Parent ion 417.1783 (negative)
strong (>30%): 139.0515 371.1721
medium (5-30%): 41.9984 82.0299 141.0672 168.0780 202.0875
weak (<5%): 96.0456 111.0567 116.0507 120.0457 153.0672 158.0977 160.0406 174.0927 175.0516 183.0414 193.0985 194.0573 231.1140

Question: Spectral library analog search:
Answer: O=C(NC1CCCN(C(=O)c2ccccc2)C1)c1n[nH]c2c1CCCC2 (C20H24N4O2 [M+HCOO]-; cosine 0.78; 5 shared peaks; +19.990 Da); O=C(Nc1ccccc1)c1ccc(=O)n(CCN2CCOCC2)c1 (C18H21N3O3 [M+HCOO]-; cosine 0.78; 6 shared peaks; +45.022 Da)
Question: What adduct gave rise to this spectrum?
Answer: [M+HCOO]-
Question: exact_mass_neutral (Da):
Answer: 372.1798
Question: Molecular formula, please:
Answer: C19H24N4O4
Question: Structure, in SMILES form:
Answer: CC(C)C(NC(=O)c1ccccc1)C(=O)NCc1cc(=O)n(C)c(=O)n1C
Question: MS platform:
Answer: Orbitrap ID-X, MSn scans merged into one pseudo-MS2
Question: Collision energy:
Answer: NCE 15/20/40/60 merged
